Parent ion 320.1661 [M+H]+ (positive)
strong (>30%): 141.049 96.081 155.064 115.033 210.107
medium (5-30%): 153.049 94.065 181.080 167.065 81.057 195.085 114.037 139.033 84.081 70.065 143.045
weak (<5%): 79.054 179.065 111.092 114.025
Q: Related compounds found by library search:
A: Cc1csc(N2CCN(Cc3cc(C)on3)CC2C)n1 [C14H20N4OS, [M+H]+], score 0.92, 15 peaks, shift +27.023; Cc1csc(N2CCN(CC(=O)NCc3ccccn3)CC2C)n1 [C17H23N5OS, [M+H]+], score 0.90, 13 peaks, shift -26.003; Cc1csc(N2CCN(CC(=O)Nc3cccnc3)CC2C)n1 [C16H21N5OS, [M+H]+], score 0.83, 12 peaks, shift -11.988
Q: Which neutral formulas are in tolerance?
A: C14H21N7S (+2.8 ppm), C8H23F2N7O2S (-4.3 ppm), C12H23FN5O2P (+4.6 ppm), C14H18FN7O (+9.8 ppm); 28 CHNOPSFCl formulas within 10 ppm
Q: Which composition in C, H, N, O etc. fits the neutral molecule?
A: C14H21N7S
Q: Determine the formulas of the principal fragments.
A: 210.107 C10H16N3S+; 155.064 C7H11N2S+; 141.049 C6H9N2S+; 115.033 C4H7N2S+; 96.081 C6H10N+
Q: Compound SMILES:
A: Cc1csc(N2CCN(Cc3nnnn3C3CC3)CC2C)n1
Q: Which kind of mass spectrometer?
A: Bruker timsTOF Pro 2
Q: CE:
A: 40 eV
Q: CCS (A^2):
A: 171.6
